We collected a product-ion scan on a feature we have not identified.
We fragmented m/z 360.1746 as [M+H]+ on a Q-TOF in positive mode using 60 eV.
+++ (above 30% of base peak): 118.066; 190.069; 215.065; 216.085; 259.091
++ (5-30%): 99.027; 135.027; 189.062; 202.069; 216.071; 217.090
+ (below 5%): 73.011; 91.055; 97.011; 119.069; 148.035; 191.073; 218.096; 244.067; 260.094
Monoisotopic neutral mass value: 359.1667
Assign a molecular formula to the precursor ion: C19H26N3O2S+
Key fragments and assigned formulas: 259.091 C14H15N2OS+, 216.085 C13H14NS+, 215.065 C12H11N2S+, 202.069 C12H12NS+, 190.069 C11H12NS+, 189.062 C11H11NS+, 91.055 C7H7+
Annotate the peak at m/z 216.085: C13H14NS+
Loss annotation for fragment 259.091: C5H11NO
Formula: C19H25N3O2S
Double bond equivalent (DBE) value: 9
Structural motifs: urea; benzene ring; thiazole
Library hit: 3-{1-[4-methyl-2-(4-methylphenyl)-1,3-thiazol-5-yl]ethyl}-1-(oxan-4-yl)urea
Proposed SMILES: Cc1ccc(-c2nc(C)c(C(C)NC(=O)NC3CCOCC3)s2)cc1
